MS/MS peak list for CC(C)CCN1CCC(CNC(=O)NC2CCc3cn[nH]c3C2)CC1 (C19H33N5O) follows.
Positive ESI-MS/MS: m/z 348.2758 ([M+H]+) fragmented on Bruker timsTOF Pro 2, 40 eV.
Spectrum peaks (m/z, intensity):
- 98.0968,"8"
- 112.1121,"2"
- 121.0766,"11"
- 141.1027,"5"
- 168.1755,"71"
- 185.2014,"3"
- 211.1811,"100"
